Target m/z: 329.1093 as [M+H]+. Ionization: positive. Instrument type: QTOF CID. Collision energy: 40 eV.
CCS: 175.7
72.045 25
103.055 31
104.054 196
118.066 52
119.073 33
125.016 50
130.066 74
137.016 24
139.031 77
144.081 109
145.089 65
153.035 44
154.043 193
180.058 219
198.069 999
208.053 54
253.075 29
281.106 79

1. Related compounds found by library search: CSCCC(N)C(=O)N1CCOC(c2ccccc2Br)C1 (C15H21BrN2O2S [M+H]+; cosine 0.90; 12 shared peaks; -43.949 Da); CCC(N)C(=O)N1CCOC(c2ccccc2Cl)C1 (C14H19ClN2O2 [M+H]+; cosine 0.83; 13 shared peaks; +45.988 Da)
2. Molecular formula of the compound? C15H21ClN2O2S
3. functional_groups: amide, primary amine, thioether, benzene ring, morpholine, aryl chloride
4. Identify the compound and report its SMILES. CSCCC(N)C(=O)N1CCOC(c2ccccc2Cl)C1
5. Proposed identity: (2S)-2-amino-1-[2-(2-chlorophenyl)morpholin-4-yl]-4-(methylsulfanyl)butan-1-one
